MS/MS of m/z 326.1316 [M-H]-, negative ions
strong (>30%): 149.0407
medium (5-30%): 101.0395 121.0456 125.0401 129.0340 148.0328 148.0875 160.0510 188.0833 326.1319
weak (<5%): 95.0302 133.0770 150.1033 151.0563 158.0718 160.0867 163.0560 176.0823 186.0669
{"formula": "C18H18FN3O2", "fragments": "149.0407 C9H6FO-; 148.0875 C8H10N3-; 129.0340 C9H5O-; 121.0456 C8H6F-; 101.0395 C8H5-", "smiles": "Cc1ccc(F)c2oc(C(=O)N3CCCC(c4ncc[nH]4)C3)cc12", "name": "1-(7-fluoro-4-methyl-1-benzofuran-2-carbonyl)-3-(1H-imidazol-2-yl)piperidine", "instrument": "Bruker timsTOF Pro 2", "collision_energy": "40 eV", "ccs": "176.0"}
